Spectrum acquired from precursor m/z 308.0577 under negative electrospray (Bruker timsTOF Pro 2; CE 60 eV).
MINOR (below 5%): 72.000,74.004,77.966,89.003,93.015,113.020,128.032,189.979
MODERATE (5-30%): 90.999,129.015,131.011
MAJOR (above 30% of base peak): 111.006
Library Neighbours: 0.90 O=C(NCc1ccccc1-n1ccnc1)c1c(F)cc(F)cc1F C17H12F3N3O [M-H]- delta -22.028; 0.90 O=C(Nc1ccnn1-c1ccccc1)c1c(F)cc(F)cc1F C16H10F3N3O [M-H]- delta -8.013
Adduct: [M-H]-
Neutral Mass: 309.0646
Formula: C12H14F3NO3S
Fragments: 131.011 C6H2F3-; 111.006 C6HF2-; 90.999 C6F-
Smiles: Fc1cc(F)cc(F)c1S(=O)(=O)NCC1CCCC1O
Name: 2,4,6-trifluoro-N-{[(1R,2S)-2-hydroxycyclopentyl]methyl}benzene-1-sulfonamide
